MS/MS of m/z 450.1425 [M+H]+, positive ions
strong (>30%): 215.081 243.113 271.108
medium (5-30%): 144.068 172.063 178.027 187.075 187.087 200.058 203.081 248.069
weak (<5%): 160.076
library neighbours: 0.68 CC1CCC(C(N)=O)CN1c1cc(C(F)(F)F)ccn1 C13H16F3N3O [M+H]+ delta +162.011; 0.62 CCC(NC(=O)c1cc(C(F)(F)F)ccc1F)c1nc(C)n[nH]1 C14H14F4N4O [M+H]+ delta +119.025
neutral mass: 449.1363
candidate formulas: C20H24FN5O2S2 (-0.7 ppm), C22H19F4N3O3 (-2.3 ppm), C21H20N7O3P (-2.9 ppm), C13H21FN9O6P (+3.5 ppm), C17H26Cl2FN7S (+4.6 ppm); 120 CHNOPSFCl formulas within 5 ppm
formula: C22H19F4N3O3
smiles: COc1ccc(-c2ccc(=O)n(CCCC(=O)Nc3ccc(F)c(C(F)(F)F)c3)n2)cc1
instrument: Orbitrap ID-X, MSn scans merged into one pseudo-MS2
collision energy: stepped or merged NCE 20/30/40/60
